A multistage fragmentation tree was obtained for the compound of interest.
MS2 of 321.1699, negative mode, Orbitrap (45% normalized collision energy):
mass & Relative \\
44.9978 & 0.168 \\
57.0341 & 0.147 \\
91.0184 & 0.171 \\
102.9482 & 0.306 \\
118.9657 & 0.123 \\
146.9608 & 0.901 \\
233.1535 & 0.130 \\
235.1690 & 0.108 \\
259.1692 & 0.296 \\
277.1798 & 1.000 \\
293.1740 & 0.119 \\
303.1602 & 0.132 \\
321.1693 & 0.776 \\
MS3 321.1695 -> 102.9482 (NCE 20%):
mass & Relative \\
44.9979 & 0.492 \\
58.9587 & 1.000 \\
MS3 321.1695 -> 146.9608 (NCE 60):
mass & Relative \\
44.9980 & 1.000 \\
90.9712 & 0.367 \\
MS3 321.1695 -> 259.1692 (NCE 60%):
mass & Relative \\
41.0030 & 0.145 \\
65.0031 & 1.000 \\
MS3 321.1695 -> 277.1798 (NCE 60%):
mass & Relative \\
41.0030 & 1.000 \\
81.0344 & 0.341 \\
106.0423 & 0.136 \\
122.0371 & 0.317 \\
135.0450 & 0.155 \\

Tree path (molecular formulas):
C18H25O5- -(CH2O3)-> C17H23O2-
C18H25O5- -(CO2)-> C17H25O3-
Selected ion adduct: [M-H]-. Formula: C18H26O5. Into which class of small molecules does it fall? Phenylpropanoids and polyketides > Macrolides and analogues. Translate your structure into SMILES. CC1CCCC(O)CCCCCc2cc(O)cc(O)c2C(=O)O1. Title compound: Zeranol.
